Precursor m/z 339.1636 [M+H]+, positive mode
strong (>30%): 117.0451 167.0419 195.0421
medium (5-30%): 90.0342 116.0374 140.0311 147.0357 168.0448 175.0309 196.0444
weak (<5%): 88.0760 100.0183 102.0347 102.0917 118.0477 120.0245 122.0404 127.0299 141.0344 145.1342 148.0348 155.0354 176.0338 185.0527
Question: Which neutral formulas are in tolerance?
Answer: C16H20F2N4O2 (+2.6 ppm), C15H25ClF2N2O2 (-2.8 ppm), C16H23FN4OS (-4.0 ppm), C17H29Cl2FO (-4.8 ppm), C21H20F2N2 (-9.3 ppm); 45 CHNOPSFCl formulas within 10 ppm
Question: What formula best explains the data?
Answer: C16H20F2N4O2
Question: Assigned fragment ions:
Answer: 167.0419 C8H5F2N2+; 147.0357 C8H4FN2+; 117.0451 C7H5N2+; 116.0374 C7H4N2+
Question: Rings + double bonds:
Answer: 8
Question: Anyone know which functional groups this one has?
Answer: amide; alcohol; tertiary amine; benzene ring; piperazine; imidazole
Question: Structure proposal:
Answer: CC1CN(CCO)CCN1C(=O)c1ccc2[nH]c(C(F)F)nc2c1
Question: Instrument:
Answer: Bruker timsTOF Pro 2
Question: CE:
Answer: 60 eV
Question: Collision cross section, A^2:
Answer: 186.9
